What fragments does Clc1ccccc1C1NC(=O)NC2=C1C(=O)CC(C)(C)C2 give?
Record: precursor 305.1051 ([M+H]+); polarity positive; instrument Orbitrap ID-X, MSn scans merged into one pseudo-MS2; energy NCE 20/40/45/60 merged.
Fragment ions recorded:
BIG PEAKS [> 30 %]	137.0344 [C6H5N2O2+]; 193.0971 [C10H13N2O2+]; 226.1227 [C15H16NO+]; 305.1053 [C16H18ClN2O2+]
MID-SIZE PEAKS [5–30 %]	94.0286 [C5H4NO+]; 96.0079 [C4H2NO2+]; 115.0541 [C9H7+]; 142.0650 [C10H8N+]; 170.0600 [C11H8NO+]; 208.1121 [C15H14N+]; 209.0961 [C15H13O+]
SMALL PEAKS [≤ 5 %]	42.0338 [C2H4N+]; 56.0494 [C3H6N+]; 66.0337 [C4H4N+]; 67.0177 [C4H3O+]; 110.0235 [C5H4NO2+]
